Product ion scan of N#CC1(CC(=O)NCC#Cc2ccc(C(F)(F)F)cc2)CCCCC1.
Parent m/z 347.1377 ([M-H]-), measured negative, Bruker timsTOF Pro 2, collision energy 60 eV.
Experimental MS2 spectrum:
m/z	Intensity
109.008	64
129.015	290
149.021	391
169.027	999
